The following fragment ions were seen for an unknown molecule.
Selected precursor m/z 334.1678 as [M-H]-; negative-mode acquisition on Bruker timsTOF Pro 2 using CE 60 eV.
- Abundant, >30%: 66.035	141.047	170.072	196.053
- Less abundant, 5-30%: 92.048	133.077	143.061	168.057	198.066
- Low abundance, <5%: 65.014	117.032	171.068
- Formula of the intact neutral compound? C19H21N5O
- What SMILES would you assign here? O=C(Nc1cnc(-c2ccccc2)nc1)N1CCC(N2CC=CC2)C1
